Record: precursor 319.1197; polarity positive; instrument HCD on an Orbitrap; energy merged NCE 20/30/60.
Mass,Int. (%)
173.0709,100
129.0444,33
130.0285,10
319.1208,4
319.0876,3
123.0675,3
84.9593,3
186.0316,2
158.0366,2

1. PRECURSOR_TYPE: [M+H]+
2. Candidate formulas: C11H19F4N2O2P (+1.2 ppm), C18H14N4O2 (+2.4 ppm), C14H19FO7 (+3.0 ppm), C14H22O6S (-4.0 ppm), C10H18F4N4OS (-4.2 ppm); 32 CHNOPSFCl formulas within 5 ppm
3. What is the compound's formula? C18H14N4O2
4. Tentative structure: O=c1c2ccccc2ncn1CCn1cnc2ccccc2c1=O
